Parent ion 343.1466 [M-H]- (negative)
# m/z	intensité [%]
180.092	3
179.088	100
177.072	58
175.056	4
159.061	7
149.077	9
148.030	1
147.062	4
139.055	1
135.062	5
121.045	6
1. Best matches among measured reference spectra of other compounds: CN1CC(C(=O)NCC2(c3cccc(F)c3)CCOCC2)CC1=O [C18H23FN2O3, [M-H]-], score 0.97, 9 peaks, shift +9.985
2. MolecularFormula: C19H21FN2O3
3. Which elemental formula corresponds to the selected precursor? C19H20FN2O3-
4. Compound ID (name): 4-(3-fluorophenyl)-N-[(4-methoxypyridin-2-yl)methyl]oxane-4-carboxamide
5. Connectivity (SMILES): COc1ccnc(CNC(=O)C2(c3cccc(F)c3)CCOCC2)c1
6. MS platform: Bruker timsTOF Pro 2
7. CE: 40 eV
8. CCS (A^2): 178.2
